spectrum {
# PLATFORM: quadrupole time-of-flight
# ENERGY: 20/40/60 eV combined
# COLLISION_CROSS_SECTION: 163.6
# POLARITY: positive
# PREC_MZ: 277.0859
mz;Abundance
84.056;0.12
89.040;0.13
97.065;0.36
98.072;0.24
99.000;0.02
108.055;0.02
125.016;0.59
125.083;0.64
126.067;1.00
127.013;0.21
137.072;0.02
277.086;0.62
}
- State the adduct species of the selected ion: [M+H-H2O]+
- Monoisotopic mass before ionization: 294.0884
- Give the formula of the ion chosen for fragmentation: C13H14ClN4O+
- m/z 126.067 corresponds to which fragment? C5H8N3O+
- Substructure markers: 125.016 = chlorobenzyl
- What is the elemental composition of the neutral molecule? C13H15ClN4O2
- What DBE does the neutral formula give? 8
- SMILES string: Cc1nc(C(CO)NC(=O)Cc2ccc(Cl)cc2)n[nH]1
